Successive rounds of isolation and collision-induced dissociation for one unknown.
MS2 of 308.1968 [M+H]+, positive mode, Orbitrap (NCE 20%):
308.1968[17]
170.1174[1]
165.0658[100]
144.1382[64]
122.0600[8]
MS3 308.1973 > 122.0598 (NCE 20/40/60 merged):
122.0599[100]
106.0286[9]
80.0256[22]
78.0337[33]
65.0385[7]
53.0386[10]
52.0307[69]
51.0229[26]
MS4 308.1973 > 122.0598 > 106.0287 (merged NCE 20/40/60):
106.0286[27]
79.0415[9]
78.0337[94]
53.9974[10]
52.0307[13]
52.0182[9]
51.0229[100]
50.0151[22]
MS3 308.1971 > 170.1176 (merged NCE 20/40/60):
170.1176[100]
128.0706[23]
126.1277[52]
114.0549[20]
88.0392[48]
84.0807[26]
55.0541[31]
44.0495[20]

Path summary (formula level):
C16H26N3O3+ -(C9H18N2O2)-> C7H8NO+ -(CH4)-> C6H4NO+
C16H26N3O3+ -(C7H10N2O)-> C9H16NO2+
{"formula": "C16H25N3O3", "smiles": "COc1ccc(CNC(=O)N2CCC(O)CC(C)(C)C2)nc1"}
